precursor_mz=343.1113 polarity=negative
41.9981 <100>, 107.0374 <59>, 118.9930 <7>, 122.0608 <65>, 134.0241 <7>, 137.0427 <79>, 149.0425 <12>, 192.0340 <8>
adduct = [M-H]-
formula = C18H20N2O3S
smiles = C(=O)(CNC(=O)c1cc2c(s1)CCCC2)Nc1cccc(OC)c1
instrument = Orbitrap ID-X
collision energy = NCE 60%
